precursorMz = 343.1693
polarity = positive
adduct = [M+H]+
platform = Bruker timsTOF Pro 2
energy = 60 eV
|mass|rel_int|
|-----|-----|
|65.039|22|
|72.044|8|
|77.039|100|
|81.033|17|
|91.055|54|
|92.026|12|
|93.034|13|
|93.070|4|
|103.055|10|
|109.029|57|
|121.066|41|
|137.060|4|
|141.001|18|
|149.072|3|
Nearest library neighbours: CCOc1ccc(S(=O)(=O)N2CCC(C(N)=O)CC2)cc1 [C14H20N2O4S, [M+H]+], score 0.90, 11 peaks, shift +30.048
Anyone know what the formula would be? C16H26N2O4S
Key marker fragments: 77.039 = phenyl
Structural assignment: CCOc1ccc(S(=O)(=O)NC(CC(C)C)C(=O)N(C)C)cc1
State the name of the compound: 2-(4-ethoxybenzenesulfonamido)-N,N,4-trimethylpentanamide
